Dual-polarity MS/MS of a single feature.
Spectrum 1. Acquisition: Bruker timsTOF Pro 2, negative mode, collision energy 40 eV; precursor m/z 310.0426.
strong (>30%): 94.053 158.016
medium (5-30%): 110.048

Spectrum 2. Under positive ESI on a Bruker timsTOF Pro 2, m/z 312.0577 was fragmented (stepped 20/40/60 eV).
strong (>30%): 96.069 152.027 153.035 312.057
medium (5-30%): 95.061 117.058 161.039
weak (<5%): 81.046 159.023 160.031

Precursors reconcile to 311.0499 from 310.0426 as [M-H]-, 311.0504 from 312.0577 as [M+H]+.
Molecular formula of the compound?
C13H14ClN3O2S
Fragment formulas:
from the [M-H]- precursor, 94.053 C5H6N2-
Top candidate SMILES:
Cc1n[nH]c(C)c1S(=O)(=O)N1CCc2c(Cl)cccc21
Compound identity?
4-chloro-1-[(3,5-dimethyl-1H-pyrazol-4-yl)sulfonyl]-2,3-dihydro-1H-indole
